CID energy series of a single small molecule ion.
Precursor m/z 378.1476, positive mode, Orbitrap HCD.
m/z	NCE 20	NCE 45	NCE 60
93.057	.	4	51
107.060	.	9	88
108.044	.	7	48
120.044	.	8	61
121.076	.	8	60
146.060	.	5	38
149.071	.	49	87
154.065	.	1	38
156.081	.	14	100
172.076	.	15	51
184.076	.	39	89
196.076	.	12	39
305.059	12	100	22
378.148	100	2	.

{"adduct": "[M+H]+", "fragments": "305.059 C14H13N2O4S+; 149.071 C8H9N2O+; 146.060 C9H8NO+; 121.076 C7H9N2+; 120.044 C7H6NO+; 107.060 C6H7N2+; 93.057 C6H7N+", "formula": "C18H23N3O4S", "smiles": "CCC(C)NS(=O)(=O)c1ccc(OCC(=O)NCc2ccncc2)cc1"}
